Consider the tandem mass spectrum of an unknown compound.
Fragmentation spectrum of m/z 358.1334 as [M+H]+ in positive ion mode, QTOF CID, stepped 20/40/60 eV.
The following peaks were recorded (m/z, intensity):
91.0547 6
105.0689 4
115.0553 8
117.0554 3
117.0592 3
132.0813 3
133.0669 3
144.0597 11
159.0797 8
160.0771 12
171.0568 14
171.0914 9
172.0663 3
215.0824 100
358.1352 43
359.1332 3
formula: C17H19N5O2S
smiles: Cc1ccc(-c2cc(C(=O)Nc3nnc(C(C)C)s3)[nH]n2)c(O)c1C
